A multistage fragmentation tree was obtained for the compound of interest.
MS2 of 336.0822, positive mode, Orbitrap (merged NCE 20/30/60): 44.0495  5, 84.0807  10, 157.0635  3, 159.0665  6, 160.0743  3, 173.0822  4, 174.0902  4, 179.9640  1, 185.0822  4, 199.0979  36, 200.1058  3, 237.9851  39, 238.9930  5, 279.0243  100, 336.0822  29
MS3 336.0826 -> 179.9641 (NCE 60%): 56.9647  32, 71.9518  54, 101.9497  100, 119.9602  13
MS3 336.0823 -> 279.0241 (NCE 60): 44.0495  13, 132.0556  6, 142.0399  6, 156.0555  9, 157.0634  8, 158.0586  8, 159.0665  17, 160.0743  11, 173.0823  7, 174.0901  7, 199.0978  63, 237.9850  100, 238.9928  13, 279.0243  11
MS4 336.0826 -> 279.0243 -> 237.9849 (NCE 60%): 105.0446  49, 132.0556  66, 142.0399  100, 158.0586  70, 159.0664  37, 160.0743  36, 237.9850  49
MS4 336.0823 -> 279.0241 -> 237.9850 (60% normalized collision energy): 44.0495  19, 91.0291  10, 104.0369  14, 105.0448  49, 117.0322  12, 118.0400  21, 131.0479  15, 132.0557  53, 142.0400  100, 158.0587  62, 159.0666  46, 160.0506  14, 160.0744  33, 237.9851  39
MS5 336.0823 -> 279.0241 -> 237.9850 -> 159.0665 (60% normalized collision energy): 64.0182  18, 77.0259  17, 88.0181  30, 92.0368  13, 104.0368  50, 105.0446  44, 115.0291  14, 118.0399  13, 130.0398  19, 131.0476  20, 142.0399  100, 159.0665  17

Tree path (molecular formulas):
C14H19BrN5+ -(C3H7N)-> C11H12BrN4+ -(C3H5)-> C8H7BrN4+
C14H19BrN5+ -(C3H7N)-> C11H12BrN4+ -(C3H5)-> C8H7BrN4+
{"adduct": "[M+H]+", "formula": "C14H18BrN5", "smiles": "n1cnc(N2CCN(C)CC2)c2c(Br)cn(C3CC3)c12"}
